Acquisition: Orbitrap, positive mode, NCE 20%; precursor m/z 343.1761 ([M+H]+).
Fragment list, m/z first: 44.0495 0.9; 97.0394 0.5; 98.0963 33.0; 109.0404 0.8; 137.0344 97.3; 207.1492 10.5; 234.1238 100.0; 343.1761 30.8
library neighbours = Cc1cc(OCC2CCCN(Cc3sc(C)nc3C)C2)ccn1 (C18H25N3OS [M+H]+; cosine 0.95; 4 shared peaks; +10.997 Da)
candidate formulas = C18H22N4O3 (-1.1 ppm), C13H31ClN4S2 (+2.8 ppm), C15H31FO3S2 (-3.0 ppm); 25 CHNOPSFCl formulas within 5 ppm
formula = C18H22N4O3
groups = amide, pyridine, piperidine
smiles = Cc1cccc(OCC2CCCN(C(=O)Cn3ncccc3=O)C2)n1
